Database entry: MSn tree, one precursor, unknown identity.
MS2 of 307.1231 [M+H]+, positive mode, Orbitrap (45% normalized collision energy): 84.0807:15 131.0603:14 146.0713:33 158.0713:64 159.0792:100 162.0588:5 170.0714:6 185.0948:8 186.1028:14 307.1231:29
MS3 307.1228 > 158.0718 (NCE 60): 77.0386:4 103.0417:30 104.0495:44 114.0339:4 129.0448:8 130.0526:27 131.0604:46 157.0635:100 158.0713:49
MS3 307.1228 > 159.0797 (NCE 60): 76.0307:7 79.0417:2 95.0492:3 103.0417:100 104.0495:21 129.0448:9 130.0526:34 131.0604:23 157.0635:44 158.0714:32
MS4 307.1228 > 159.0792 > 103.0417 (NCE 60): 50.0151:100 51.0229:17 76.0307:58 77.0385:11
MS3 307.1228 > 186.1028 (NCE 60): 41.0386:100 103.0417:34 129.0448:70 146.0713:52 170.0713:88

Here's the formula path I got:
C14H19N4O2S+ -(C5H11NO2S)-> C9H8N3+
C14H19N4O2S+ -(C5H10NO2S)-> C9H9N3+ -(C2H4N2)-> C7H5N+
C14H19N4O2S+ -(C3H7NO2S)-> C11H12N3+
Neutral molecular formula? C14H18N4O2S. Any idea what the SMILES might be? CS(=O)(=O)N1CCC(CNc2ncnc3ccccc23)C1.
